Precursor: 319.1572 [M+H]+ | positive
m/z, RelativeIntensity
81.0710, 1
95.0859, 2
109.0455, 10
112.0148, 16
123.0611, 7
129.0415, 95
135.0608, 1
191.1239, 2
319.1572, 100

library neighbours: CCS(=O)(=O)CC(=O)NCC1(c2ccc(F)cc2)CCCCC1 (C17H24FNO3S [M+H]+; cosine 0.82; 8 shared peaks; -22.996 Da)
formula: C16H19FN4O2
fragments: 129.0415 C3H5N4O2+; 123.0611 C8H8F+; 112.0148 C3H2N3O2+; 109.0455 C7H6F+
smiles: C(=O)(NCC1(c2cccc(F)c2)CCCCC1)c1nc(=O)[nH][nH]1
instrument: Bruker timsTOF Pro 2
collision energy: 20 eV
ccs: 175.7
